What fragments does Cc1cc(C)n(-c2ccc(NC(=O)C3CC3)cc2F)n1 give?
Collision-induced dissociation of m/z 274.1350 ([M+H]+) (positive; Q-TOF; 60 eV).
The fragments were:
166.079 : 24
163.068 : 37
150.060 : 100
148.057 : 52 C9H7FN+
145.077 : 35
136.056 : 17 C8H7FN+
128.051 : 16
125.051 : 33
124.056 : 15 C7H7FN+
123.048 : 13 C7H6FN+
122.041 : 24 C7H5FN+
118.066 : 28
117.057 : 18
116.050 : 16
101.039 : 17
98.040 : 26
91.054 : 17
CCS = 167.4
